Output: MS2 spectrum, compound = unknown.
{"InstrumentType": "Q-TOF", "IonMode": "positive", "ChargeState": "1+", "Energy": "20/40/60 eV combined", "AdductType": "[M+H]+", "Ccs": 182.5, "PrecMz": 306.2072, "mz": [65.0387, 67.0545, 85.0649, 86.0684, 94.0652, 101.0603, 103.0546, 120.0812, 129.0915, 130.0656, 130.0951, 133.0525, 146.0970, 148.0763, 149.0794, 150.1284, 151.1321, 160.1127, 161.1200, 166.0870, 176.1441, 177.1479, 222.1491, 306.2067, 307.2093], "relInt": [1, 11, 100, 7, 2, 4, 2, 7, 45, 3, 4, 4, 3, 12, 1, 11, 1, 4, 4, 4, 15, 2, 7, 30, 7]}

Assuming [M+H]+, what neutral mass results? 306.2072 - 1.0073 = 305.1999 Da.
Neutral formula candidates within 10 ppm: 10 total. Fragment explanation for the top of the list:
C15H28FNO4 -1.0 ppm, 61%
C18H27NO3 +2.7 ppm, 87%
C12H28N5O2P +6.1 ppm, 70%
C11H24FN7O2 +7.8 ppm, 79%
Fragment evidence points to C18H27NO3; deviation +2.7 ppm, 6 rings plus double bonds.
My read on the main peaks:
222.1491 C13H20NO2+, loss of C5H8O
176.1441 C12H18N+, loss of C6H10O3
150.1284 C10H16N+, loss of C8H12O3
148.0763 C9H10NO+, loss of C9H18O2
129.0915 C7H13O2+, loss of C11H15NO
85.0649 C5H9O+, loss of C13H19NO2
67.0545 C5H7+, loss of C13H21NO3
Interpreted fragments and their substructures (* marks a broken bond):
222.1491 *OC(C)C(=O)Nc1ccc(C(C)(C)C)cc1
150.1284 *Nc1ccc(C(C)(C)C)cc1
148.0763 *c1ccc(NC(=O)C(*)C)cc1
129.0915 *C(C)OCC1CCCO1
Output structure CC(OCC1CCCO1)C(=O)Nc1ccc(C(C)(C)C)cc1, formula C18H27NO3.
